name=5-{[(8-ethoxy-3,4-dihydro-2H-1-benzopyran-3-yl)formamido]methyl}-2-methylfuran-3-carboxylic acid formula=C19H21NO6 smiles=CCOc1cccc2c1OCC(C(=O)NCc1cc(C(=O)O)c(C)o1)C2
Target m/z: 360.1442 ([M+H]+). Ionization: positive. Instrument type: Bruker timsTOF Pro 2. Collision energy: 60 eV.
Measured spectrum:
peak 79.0197 / 51 (C5H3O+)
peak 93.0344 / 30 (C6H5O+)
peak 93.0705 / 16 (C7H9+)
peak 121.0298 / 100 (C7H5O2+)
peak 123.0452 / 34 (C7H7O2+)
peak 139.0397 / 25 (C7H7O3+)
peak 139.0434 / 20 (C10H5N+)
peak 227.1189 / 2
Collision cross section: 177.6
